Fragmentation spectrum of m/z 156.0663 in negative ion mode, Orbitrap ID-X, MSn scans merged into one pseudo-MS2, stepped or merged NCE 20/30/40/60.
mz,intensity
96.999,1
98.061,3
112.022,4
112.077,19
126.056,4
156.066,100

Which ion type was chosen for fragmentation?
[M-H]-
Elemental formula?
C7H11NO3
Annotated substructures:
carboxylic acid; lactam
Structure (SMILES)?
CCN1CC(C(=O)O)CC1=O
